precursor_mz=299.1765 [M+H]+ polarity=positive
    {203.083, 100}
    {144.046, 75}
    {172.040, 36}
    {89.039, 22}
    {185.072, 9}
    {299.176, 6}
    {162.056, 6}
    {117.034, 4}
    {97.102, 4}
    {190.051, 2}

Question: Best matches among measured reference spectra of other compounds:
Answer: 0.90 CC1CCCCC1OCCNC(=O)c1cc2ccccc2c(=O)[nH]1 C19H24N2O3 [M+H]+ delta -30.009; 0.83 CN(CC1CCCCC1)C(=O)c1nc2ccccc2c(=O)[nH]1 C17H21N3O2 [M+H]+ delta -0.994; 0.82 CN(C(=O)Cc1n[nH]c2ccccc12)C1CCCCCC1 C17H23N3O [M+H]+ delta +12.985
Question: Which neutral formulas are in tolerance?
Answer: C18H22N2O2 (+3.7 ppm), C10H27ClN6S (-4.8 ppm), C8H20F2N8O2 (+5.0 ppm), C13H20F2N6 (-8.5 ppm); 25 CHNOPSFCl formulas within 10 ppm
Question: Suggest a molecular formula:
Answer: C18H22N2O2
Question: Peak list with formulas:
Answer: 203.083 C11H11N2O2+; 172.040 C10H6NO2+; 144.046 C9H6NO+
Question: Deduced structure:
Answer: CC1CCCCC1N(C)C(=O)c1cc2ccccc2c(=O)[nH]1
Question: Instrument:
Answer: Bruker timsTOF Pro 2
Question: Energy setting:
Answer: 20/40/60 eV combined
